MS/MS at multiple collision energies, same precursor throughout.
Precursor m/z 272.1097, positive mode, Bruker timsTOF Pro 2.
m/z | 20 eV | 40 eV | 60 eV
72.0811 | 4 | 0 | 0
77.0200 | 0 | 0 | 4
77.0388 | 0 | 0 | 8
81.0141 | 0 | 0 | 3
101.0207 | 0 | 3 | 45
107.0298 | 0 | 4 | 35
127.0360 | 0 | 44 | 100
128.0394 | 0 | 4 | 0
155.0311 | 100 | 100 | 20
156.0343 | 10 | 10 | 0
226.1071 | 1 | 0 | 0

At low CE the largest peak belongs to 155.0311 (C8H5F2O+); by high CE, 127.0360 (C7H5F2+) is largest.
adduct	[M+H]+
fragments	155.0311 C8H5F2O+; 127.0360 C7H5F2+
formula	C13H15F2NO3
smiles	CCCN(CC(=O)O)C(=O)c1cc(F)c(C)cc1F
